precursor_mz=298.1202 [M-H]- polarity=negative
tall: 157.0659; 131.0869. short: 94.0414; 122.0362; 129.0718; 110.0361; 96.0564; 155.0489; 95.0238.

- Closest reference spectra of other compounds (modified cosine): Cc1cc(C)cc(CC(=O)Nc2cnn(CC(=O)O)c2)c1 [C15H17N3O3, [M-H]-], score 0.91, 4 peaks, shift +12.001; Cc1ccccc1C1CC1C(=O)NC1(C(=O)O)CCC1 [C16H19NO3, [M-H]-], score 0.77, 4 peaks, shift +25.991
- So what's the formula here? C16H17N3O3
- Can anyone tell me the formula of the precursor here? C16H16N3O3-
- Which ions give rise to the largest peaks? 157.0659 C11H9O-, 131.0869 C10H11-, 94.0414 C4H4N3-
- Structure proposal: O=C(O)Cn1cc(NC(=O)Cc2ccc3c(c2)CCC3)cn1
- Name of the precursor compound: 2-{4-[2-(2,3-dihydro-1H-inden-5-yl)acetamido]-1H-pyrazol-1-yl}acetic acid
- Which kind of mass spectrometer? Bruker timsTOF Pro 2
- CE: 40 eV
- CCS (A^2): 169.5
